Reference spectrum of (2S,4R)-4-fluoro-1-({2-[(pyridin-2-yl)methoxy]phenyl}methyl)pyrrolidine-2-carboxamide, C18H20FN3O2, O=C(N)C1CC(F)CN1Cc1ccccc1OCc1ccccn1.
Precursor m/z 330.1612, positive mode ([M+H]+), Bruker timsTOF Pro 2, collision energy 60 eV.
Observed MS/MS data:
78.035 [48]
91.055 [36]
92.050 [1000]
117.058 [31]
130.066 [58]
152.063 [26]
154.066 [302]
156.081 [58]
167.074 [89]
168.082 [163]
170.097 [192]
180.082 [101]
183.069 [222]
196.076 [136]
198.092 [90]
Collision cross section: 168.2
